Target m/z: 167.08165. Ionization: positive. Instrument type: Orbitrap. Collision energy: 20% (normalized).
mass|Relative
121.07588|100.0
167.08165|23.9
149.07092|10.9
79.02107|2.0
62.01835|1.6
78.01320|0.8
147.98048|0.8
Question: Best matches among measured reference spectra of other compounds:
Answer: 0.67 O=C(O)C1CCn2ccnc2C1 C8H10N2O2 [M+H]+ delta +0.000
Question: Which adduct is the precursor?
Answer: [M+H]+
Question: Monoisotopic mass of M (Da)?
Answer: 166.0742
Question: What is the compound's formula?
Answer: C8H10N2O2
Question: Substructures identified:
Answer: carboxylic acid; pyrimidine
Question: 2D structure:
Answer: Cc1nccc(CCC(=O)O)n1
